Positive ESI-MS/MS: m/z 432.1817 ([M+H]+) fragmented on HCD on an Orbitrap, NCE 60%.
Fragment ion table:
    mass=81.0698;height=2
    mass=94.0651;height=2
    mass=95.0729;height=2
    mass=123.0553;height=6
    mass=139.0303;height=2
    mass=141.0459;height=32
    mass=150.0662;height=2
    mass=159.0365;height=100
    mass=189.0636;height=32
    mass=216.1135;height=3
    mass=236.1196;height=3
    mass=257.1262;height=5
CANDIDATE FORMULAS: C19H22F5N5O (-0.1 ppm), C27H21N5O (-0.4 ppm), C14H29N3O12 (-1.6 ppm), C18H29F4NO4S (-2.1 ppm), C18H36Cl2NO4P (-3.4 ppm); 67 CHNOPSFCl formulas within 5 ppm
FORMULA: C19H22F5N5O
PRECURSOR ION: C19H23F5N5O+
FRAGMENTS: 189.0636 C8H8F3N2+; 159.0365 C6H5F2N2O+; 141.0459 C6H6FN2O+
SMILES: N(C)(CC1CCN(C(=O)c2cn(C)nc2C(F)F)CC1)c1cc(C(F)(F)F)ccn1
